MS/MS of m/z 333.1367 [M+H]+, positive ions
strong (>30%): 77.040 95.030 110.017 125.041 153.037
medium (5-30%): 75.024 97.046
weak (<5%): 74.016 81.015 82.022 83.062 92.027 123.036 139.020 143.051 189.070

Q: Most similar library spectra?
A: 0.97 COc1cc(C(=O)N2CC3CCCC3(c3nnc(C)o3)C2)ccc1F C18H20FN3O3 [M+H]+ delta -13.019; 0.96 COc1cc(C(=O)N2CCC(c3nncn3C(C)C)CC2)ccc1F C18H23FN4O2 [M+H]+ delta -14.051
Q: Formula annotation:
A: C16H17FN4O3
Q: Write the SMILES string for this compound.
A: COc1cc(C(=O)N2CCN(c3cnn(C)c3)C(=O)C2)ccc1F
Q: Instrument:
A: Bruker timsTOF Pro 2
Q: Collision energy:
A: 60 eV
Q: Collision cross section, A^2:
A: 187.2
